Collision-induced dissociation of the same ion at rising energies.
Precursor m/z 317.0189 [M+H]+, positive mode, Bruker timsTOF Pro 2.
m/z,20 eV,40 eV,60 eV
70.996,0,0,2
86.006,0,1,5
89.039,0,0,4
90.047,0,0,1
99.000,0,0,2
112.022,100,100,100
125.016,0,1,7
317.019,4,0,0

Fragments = 112.022 C5H6NS+
Formula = C12H13ClN2O2S2
Smiles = Cc1ccc(Cl)c(S(=O)(=O)NC(C)c2nccs2)c1
